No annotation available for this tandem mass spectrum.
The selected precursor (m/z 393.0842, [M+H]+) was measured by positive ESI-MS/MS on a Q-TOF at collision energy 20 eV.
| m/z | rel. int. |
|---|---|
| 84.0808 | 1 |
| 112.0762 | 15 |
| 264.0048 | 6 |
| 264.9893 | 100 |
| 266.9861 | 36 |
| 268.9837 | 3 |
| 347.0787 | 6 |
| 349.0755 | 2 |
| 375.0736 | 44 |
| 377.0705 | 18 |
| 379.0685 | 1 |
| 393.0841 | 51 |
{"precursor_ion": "C19H19ClFN2O2S+", "neutral_losses": "H2O (water) to 375.0736", "formula": "C19H18ClFN2O2S", "rdbe": "11", "smiles": "CC1CCNC(=O)C1NC(=O)c1c(F)cccc1Sc1ccc(Cl)cc1", "name": "2-[(4-chlorophenyl)sulfanyl]-6-fluoro-N-(4-methyl-2-oxopiperidin-3-yl)benzamide"}
